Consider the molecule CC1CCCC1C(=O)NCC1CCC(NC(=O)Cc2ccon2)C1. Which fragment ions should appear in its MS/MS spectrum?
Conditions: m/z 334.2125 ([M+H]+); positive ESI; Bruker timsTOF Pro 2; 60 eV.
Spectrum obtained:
TALL (30-100%): m/z 81.070 [C6H9+] / 83.086 [C6H11+] / 110.024 [C5H4NO2+]
MEDIUM (5-30%): m/z 77.039 [C6H5+] / 79.055 [C6H7+] / 82.029 [C4H4NO+] / 98.097 [C6H12N+] / 109.040 [C5H5N2O+] / 128.107 [C7H14NO+]
CCS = 182.8
